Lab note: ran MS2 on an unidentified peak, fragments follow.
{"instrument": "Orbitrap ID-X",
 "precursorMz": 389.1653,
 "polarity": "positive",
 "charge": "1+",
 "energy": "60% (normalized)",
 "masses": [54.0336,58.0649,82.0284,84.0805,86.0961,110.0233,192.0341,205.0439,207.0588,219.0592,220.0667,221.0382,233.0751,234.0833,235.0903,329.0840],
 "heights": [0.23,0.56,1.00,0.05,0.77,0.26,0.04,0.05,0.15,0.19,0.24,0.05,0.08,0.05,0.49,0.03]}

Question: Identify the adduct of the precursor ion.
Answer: [M+H]+
Question: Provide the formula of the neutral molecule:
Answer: C19H24N4O3S
Question: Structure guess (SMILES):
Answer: CN(C)CCCN(C(=O)c1cc(C)no1)c1nc2c(OC)ccc(C)c2s1
